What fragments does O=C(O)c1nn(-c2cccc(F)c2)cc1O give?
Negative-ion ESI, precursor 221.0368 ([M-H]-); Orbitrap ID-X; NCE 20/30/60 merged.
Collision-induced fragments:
75.0234 7
95.0298 30
110.0408 22
150.0354 100
177.0461 9
221.0358 27
